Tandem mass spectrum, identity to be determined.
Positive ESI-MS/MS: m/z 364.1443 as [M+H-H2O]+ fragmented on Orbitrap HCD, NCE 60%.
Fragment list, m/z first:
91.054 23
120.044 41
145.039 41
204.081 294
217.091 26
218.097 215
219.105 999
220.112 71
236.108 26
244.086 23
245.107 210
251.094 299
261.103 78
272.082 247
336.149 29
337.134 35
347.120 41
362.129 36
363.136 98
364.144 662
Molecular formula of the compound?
C24H19N3O2
Unsaturation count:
17
2D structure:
Cc1ccc(-c2cc(C(=O)Nc3ccccc3C(N)=O)c3ccccc3n2)cc1
What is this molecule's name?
N-(2-carbamoylphenyl)-2-(4-methylphenyl)quinoline-4-carboxamide
